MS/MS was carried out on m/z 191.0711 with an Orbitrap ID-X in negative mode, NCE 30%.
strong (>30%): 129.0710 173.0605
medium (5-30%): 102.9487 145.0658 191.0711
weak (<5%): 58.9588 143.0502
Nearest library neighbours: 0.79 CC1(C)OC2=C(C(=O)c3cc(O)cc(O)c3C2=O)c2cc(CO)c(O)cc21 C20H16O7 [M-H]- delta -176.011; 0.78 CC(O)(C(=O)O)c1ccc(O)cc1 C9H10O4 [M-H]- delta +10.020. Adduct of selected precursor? [M-H]-. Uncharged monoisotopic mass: 192.0786. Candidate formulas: C9H14F2S (-0.3 ppm), C11H12O3 (-1.4 ppm), C6H13ClN4O (+3.1 ppm), C5H13N4O2P (+4.0 ppm). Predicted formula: C11H12O3. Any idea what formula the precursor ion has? C11H11O3-. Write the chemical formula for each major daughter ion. 173.0605 C11H9O2-, 145.0658 C10H9O-, 129.0710 C10H9-. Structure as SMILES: O=C(O)C1(O)CCc2ccccc2C1.
